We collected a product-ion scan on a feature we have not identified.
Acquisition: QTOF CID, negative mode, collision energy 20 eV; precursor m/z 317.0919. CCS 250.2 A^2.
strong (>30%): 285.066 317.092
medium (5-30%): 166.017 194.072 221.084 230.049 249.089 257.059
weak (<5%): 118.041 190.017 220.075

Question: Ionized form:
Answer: [M-H]-
Question: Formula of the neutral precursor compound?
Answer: C14H15ClN6O
Question: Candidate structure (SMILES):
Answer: COC1CN(c2ncc(Cl)c(C)c2C#N)CC1c1c[nH]nn1
